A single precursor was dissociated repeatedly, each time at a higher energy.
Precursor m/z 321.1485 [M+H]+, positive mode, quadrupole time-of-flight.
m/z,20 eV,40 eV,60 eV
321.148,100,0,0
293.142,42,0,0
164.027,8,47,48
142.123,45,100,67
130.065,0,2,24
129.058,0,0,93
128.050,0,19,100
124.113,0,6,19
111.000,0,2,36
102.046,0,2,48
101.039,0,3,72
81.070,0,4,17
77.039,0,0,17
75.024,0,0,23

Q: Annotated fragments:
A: 142.123 C8H16NO+; 124.113 C8H14N+; 111.000 C6H4Cl+; 81.070 C6H9+; 77.039 C6H5+; 75.024 C6H3+
Q: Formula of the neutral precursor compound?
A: C16H21ClN4O
Q: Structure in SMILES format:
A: OCCC1CCCN(Cc2cn(-c3ccc(Cl)cc3)nn2)C1
